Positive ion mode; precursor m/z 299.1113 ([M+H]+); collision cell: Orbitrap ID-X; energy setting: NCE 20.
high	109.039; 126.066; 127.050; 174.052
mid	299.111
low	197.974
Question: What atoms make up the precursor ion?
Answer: C13H14F3N4O+
Question: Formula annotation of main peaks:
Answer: 174.052 C8H7F3N+, 126.066 C5H8N3O+, 109.039 C5H5N2O+
Question: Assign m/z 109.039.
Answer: C5H5N2O+
Question: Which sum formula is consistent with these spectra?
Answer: C13H13F3N4O
Question: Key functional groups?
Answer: amide, pyridine, pyrazole, trifluoromethyl
Question: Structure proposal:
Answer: Cc1cc(C(=O)NC(C)c2ccc(C(F)(F)F)nc2)n[nH]1
